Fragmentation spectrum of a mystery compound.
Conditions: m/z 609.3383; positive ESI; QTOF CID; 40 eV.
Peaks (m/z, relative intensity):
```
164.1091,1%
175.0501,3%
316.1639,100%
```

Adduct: [2M+Na]+
Formula: C15H23N3O3
Rdbe: 6
Smiles: Cc1nc(CNC(=O)NC2CCOC(C3CC3)C2)oc1C
